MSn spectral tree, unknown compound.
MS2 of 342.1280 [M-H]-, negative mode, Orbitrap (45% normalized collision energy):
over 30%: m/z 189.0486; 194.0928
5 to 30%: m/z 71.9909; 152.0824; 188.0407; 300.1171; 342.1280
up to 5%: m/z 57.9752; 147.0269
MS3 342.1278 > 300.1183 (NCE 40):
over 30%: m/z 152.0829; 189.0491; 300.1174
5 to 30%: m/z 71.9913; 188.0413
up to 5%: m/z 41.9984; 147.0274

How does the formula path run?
C18H20N3O2S- -(C2H2O)-> C16H18N3OS-
Formula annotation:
C18H21N3O2S
Give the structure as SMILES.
CC(=O)N1CCC(C(=O)Nc2nc(-c3ccccc3C)cs2)CC1
